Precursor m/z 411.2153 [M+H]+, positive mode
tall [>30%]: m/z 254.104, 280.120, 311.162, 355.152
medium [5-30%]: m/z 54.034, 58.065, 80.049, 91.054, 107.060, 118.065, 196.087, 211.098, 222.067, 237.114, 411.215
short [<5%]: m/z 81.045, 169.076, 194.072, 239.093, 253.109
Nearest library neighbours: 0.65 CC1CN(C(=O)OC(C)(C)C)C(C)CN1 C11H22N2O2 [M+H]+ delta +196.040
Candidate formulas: C10H29ClF2N10O3 (-0.1 ppm), C18H33ClF2N4S (-0.6 ppm), C23H32F2O2S (-2.6 ppm), C21H26N6O3 (+3.4 ppm), C17H32ClFN4O4 (-3.9 ppm); 47 CHNOPSFCl formulas within 5 ppm
MolecularFormula: C21H26N6O3
Q: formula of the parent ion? C21H27N6O3+
Q: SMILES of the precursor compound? CN(CCNc1ccc2ncc(-c3ccc(C(N)=O)cc3)n2n1)C(=O)OC(C)(C)C
Instrument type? Orbitrap ID-X, MSn scans merged into one pseudo-MS2
Which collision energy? NCE 20/30/40/60 merged
